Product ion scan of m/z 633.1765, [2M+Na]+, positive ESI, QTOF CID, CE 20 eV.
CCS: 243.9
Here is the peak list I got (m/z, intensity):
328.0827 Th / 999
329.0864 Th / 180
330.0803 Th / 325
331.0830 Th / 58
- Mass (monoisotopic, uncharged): 305.0931
- Determine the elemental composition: C15H16ClN3O2
- Rings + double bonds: 9
